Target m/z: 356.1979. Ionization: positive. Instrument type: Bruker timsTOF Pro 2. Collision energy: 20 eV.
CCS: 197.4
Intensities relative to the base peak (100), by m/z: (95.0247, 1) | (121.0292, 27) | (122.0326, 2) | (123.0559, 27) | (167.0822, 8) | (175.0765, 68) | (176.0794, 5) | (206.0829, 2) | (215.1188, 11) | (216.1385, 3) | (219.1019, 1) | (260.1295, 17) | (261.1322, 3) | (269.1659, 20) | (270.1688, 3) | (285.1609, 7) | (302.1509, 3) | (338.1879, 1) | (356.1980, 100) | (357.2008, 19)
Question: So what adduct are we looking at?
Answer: [M+H]+
Question: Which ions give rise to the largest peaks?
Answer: 175.0765 C11H11O2+, 123.0559 C6H7N2O+, 121.0292 C7H5O2+
Question: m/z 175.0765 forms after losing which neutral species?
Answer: C9H15N3O
Question: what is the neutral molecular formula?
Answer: C20H25N3O3
Question: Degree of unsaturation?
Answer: 10
Question: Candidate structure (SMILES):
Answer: C1(COc2ccc(C(=O)N3CCOC(c4cnn(CC)c4)C3)cc2)CC1
